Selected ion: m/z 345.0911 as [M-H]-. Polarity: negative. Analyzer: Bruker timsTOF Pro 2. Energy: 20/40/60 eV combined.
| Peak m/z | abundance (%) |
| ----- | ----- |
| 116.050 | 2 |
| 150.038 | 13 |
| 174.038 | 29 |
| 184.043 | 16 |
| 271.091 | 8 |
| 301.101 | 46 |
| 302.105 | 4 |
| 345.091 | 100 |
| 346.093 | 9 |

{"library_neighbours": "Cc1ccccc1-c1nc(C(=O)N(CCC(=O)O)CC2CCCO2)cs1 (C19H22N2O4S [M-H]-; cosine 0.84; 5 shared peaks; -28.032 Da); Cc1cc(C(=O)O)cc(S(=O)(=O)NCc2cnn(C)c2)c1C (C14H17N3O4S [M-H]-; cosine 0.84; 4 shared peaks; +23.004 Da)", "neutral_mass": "346.0987", "formula": "C17H18N2O4S", "fragments": "301.101 C16H17N2O2S-; 271.091 C15H15N2OS-; 174.038 C10H8NS-", "smiles": "Cc1ccccc1-c1nc(C(=O)NC2(C(=O)O)CCOCC2)cs1"}
